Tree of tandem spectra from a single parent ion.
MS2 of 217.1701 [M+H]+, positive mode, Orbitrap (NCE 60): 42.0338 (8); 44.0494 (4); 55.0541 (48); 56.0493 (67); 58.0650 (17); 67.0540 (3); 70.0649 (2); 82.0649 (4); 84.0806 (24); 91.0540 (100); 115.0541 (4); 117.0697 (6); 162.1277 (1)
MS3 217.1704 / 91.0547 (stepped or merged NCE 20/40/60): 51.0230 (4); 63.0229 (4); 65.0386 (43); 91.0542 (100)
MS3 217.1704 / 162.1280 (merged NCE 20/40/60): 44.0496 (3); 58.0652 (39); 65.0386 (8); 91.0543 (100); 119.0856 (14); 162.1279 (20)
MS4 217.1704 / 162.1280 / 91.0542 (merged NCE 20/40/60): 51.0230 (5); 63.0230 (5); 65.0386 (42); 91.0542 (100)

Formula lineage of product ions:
C14H21N2+, minus C7H14N2 gives C7H7+
C14H21N2+, minus C3H5N gives C11H16N+, minus C4H9N gives C7H7+
formula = C14H20N2
smiles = c1ccc(C2CC2NC2CCNCC2)cc1
name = GSK-LSD1
